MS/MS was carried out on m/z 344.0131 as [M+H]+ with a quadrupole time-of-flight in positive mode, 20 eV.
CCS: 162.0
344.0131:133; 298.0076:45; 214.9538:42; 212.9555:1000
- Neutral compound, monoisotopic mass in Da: 343.0055
- What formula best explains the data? C13H14BrNO5
- Which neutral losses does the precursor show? CH2O2 (formic acid (or H2O + CO)) to 298.0076
- IHD? 7
- Canonical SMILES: COc1ccc(Br)c(C(=O)N2CCOC(C(=O)O)C2)c1
- What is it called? 4-(2-bromo-5-methoxybenzoyl)morpholine-2-carboxylic acid
